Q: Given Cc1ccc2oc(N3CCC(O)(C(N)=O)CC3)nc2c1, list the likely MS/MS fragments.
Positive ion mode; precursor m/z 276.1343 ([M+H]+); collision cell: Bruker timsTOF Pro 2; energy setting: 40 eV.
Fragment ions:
98.061   111 (C5H8NO+) | 107.050   24 | 149.072   346 (C8H9N2O+) | 161.072   1000 (C9H9N2O+) | 211.087   89 (C13H11N2O+) | 213.103   38 (C13H13N2O+) | 229.098   116 (C13H13N2O2+) | 231.113   106 (C13H15N2O2+) | 276.135   24 (C14H18N3O3+)
